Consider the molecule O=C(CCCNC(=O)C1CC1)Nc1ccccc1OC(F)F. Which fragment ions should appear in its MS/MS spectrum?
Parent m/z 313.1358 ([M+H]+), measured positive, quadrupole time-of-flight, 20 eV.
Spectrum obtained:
dominant, >30%: 69.034 [C4H5O+] / 154.087 [C8H12NO2+]
intermediate, 5-30%: 227.101 [C11H13F2N2O+] / 228.084 [C11H12F2NO2+] / 313.137 [C15H19F2N2O3+] / 86.060 [C4H8NO+]
minor, <5%: 187.088 / 205.098 / 208.078 / 245.111 [C11H15F2N2O2+]
CCS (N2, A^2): 171.6
